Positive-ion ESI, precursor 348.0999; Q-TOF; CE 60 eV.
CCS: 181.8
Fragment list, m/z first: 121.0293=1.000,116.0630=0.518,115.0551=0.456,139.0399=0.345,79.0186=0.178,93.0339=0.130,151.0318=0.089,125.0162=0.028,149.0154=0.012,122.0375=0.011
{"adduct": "[M+H]+", "formula": "C18H18ClNO4", "smiles": "Cc1oc(CN(C)C(=O)C2(c3cccc(Cl)c3)CC2)cc1C(=O)O"}
